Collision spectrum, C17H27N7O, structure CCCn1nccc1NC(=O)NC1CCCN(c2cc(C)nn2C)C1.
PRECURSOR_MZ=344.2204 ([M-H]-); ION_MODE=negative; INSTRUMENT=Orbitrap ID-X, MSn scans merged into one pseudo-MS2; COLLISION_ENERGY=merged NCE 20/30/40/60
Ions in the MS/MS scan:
       mz    Height
-------------------
  65.0144         9
  81.0332         4
  82.0409       100
 124.0875        35
 344.2202         7
